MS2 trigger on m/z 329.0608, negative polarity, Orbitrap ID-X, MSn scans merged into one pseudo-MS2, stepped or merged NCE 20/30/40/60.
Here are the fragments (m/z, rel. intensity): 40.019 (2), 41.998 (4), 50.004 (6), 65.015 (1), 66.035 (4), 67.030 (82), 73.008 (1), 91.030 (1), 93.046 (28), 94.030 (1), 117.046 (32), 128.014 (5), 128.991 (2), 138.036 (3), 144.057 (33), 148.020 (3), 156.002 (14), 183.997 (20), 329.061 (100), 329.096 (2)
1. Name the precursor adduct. [M-H]-
2. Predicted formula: C16H12ClFN4O
3. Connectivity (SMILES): O=C(NCc1ccc(F)c(Cl)c1)c1ccc(-n2cccn2)nc1
